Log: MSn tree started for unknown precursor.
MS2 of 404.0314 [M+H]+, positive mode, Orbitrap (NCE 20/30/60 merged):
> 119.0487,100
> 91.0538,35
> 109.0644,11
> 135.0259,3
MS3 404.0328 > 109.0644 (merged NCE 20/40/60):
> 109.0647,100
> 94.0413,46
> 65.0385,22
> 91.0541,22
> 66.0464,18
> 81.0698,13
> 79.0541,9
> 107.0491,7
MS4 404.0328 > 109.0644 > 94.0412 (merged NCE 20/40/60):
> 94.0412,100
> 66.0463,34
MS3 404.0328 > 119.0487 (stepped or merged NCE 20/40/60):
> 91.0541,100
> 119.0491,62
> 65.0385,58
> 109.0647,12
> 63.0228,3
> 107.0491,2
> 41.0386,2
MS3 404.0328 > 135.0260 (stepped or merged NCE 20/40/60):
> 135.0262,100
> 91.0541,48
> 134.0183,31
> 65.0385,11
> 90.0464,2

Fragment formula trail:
C19H19BrNO2S+ -(C12H10BrNOS)-> C7H9O+ -(CH3)-> C6H6O+
C19H19BrNO2S+ -(C11H12BrNOS)-> C8H7O+
{"formula": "C19H18BrNO2S", "name": "4-bromo-2-(1-pyrrolidinylcarbonothioyl)phenyl 2-methylbenzoate", "smiles": "Cc1ccccc1C(=O)Oc1ccc(Br)cc1C(=S)N1CCCC1"}
